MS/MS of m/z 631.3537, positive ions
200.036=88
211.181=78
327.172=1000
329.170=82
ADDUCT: [2M+Na]+
NEUTRAL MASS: 304.1821
FORMULA: C14H28N2O3S
SMILES: CCS(=O)(=O)CC(C)NC(=O)N1CC(C)CCCC1C
NAME: N-[1-(ethanesulfonyl)propan-2-yl]-2,6-dimethylazepane-1-carboxamide
INSTRUMENT: Bruker timsTOF Pro 2
COLLISION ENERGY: stepped 20/40/60 eV
CCS: 247.6
